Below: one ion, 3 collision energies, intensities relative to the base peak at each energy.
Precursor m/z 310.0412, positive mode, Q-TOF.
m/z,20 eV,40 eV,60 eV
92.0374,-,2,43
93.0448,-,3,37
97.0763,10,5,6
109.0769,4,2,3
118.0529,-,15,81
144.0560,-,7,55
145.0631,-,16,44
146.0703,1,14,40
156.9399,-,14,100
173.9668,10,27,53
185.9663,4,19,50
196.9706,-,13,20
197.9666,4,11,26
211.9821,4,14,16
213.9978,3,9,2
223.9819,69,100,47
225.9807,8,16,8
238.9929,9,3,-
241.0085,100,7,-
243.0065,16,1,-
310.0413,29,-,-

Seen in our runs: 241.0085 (C8H10BrN4+) tops the low-energy scan, 156.9399 (C4H2BrN2+) tops the high-energy scan.
{"adduct": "[M+H]+", "fragments": "241.0085 C8H10BrN4+, 223.9819 C8H7BrN3+, 211.9821 C7H7BrN3+, 197.9666 C6H5BrN3+, 196.9706 C7H6BrN2+, 185.9663 C5H5BrN3+, 173.9668 C4H5BrN3+, 156.9399 C4H2BrN2+", "formula": "C10H12BrN7", "smiles": "C1C(n2ccnn2)C(N)CN1c1ncc(Br)cn1"}
